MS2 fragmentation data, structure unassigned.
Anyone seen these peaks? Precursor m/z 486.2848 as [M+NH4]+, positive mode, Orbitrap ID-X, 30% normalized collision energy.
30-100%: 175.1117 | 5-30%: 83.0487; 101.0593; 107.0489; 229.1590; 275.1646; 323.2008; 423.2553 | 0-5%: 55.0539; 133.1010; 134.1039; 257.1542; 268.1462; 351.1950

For [M+NH4]+ the neutral molecule weighs 486.2848 - 18.0338 = 468.2510.
Of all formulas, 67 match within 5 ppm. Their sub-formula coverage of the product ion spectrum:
C28H36O6 -0.5 ppm, 99%
C22H37N4O5P +1.7 ppm, 94%
C21H36N6O4S -1.9 ppm, 99%
Tied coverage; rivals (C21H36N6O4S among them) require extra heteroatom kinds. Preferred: C28H36O6, -0.5 ppm, RDBE 11.
Fragments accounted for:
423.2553 C27H35O4+, loss of CH5NO2
323.2008 C22H27O2+, loss of C6H13NO4
275.1646 C17H23O3+, loss of C11H17NO3
229.1590 C16H21O+, loss of C12H19NO5
175.1117 C12H15O+, loss of C16H25NO5
133.1010 C10H13+, loss of C18H27NO6
101.0593 C5H9O2+, loss of C23H31NO4
83.0487 C5H7O+, loss of C23H33NO5
55.0539 C4H7+, loss of C24H33NO6
Class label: Diphenylmethanes
Hit: clinofibrate, C28H36O6, CCC(C)(Oc1ccc(C2(c3ccc(OC(C)(CC)C(=O)O)cc3)CCCCC2)cc1)C(=O)O
